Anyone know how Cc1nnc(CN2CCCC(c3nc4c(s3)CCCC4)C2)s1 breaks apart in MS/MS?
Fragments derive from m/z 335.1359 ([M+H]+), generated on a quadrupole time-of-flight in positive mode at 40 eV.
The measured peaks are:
|mass|Abund (%)|Ion|
|:-:|:-:|:-:|
|96.081|3|C6H10N+|
|152.054|2|C8H10NS+|
|166.069|81|C9H12NS+|
|192.085|13|C11H14NS+|
|204.085|3|C12H14NS+|
|235.127|100|C13H19N2S+|
Ion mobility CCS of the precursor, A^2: 176.4
